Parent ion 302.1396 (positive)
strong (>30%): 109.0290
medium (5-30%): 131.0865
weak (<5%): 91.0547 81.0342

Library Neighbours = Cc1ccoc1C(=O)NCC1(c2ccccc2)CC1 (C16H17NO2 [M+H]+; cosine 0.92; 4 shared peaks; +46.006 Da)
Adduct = [M+H]+
Formula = C17H19NO4
Name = 2-{[(5-methylfuran-3-yl)formamido]methyl}-2-phenylbutanoic acid
Smiles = CCC(CNC(=O)c1coc(C)c1)(C(=O)O)c1ccccc1
Instrument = Bruker timsTOF Pro 2
Collision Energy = 40 eV
Ccs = 166.2
